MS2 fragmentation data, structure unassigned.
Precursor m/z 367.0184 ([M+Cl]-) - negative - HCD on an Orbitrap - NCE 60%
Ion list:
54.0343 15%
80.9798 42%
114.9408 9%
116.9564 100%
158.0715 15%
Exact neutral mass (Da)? 332.0499
Looking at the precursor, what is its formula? C15H13Cl2N4OS-
Fragmentation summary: 158.0715 C9H8N3-; 116.9564 C4H2ClS-; 80.9798 C4HS-
Give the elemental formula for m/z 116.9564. C4H2ClS-
Neutral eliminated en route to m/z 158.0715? C6H5Cl2NOS
Chemical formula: C15H13ClN4OS
What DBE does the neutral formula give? 11
functional_groups: amide, pyridine, thiophene, pyrazole, aryl chloride
Proposed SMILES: Cn1nc(-c2ccncc2)cc1CNC(=O)c1ccc(Cl)s1
